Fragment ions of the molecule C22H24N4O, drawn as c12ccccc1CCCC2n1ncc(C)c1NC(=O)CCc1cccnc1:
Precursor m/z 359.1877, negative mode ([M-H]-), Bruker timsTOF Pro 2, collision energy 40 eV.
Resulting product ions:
mid-size peaks, 5-30%	96.060 359.191
big peaks, above 30% of base peak	96.055 229.110
